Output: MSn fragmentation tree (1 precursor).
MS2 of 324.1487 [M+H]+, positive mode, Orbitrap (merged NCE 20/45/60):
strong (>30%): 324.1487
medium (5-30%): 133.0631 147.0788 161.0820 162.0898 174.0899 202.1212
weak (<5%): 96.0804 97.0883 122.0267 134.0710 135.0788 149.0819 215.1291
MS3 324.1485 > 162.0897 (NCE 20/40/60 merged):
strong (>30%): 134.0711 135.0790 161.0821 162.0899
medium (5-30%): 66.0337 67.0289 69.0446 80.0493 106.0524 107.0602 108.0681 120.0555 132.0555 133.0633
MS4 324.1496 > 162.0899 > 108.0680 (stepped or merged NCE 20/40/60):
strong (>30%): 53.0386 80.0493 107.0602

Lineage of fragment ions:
C14H22N5O2S+ -(C6H12NO2S)-> C8H10N4+ -(C2H2N2)-> C6H8N2+
What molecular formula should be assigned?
C14H21N5O2S
Elucidated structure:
Cc1cc(N2CCCC(N(C)S(C)(=O)=O)C2)n2nccc2n1
